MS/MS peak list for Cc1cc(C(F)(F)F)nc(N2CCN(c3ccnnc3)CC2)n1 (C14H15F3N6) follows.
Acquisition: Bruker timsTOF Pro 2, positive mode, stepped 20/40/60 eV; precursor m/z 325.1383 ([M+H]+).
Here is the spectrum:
x: [94.053, 122.071, 141.026, 161.032, 190.061, 204.075, 215.067, 230.090, 325.140]
int: [8, 9, 3, 16, 3, 4, 2, 52, 100]
